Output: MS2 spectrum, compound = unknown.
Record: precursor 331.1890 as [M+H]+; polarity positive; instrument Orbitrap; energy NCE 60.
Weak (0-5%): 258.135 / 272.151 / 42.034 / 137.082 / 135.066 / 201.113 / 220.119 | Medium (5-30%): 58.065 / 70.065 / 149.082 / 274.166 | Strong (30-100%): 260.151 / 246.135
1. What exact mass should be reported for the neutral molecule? 330.1804
2. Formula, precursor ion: C16H23N6O2+
3. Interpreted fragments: 260.151 C13H18N5O+, 246.135 C12H16N5O+, 58.065 C3H8N+
4. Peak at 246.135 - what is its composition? C12H16N5O+
5. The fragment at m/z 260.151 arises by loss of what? C3H5NO
6. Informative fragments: 70.065 = pyrrolinium (proline/pyrrolidine immonium)
7. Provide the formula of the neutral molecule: C16H22N6O2
8. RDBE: 9
9. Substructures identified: lactam; aniline nitrogen; piperazine; pyrrolidine; pyrimidine
10. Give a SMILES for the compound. c1(N2CCC3(CNC(=O)C3)C2)cc(N2CCN(C)C(=O)C2)ncn1
